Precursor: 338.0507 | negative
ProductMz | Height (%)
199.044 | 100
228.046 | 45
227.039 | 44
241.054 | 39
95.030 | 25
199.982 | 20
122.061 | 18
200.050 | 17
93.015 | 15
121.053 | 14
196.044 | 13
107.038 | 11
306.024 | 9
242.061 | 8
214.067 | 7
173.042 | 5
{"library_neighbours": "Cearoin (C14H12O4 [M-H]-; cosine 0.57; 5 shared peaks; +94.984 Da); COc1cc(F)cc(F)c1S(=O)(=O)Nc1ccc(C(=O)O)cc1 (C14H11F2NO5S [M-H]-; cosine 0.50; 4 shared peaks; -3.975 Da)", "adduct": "[M-H]-", "neutral_mass": "339.0577", "formula": "C15H14FNO5S", "smiles": "COC(=O)c1ccc(F)cc1S(=O)(=O)Nc1cccc(OC)c1", "instrument": "Bruker timsTOF Pro 2", "collision_energy": "40 eV", "ccs": "169.5"}
